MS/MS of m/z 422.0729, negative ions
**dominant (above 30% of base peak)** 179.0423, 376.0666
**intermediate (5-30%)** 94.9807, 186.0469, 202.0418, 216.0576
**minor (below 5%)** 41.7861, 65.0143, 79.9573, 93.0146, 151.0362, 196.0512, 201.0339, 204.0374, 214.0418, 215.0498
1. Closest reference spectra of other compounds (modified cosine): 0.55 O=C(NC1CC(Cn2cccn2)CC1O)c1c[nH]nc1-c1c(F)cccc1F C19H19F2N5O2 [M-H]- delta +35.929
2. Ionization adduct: [M+HCOO]-
3. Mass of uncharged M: 377.0743
4. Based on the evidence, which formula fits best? C18H14ClF2N3O2
5. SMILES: O=C(NCC(O)c1cccc(Cl)c1)c1cn[nH]c1-c1c(F)cccc1F
6. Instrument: Orbitrap ID-X, MSn scans merged into one pseudo-MS2
7. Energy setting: NCE 15/20/40/60 merged
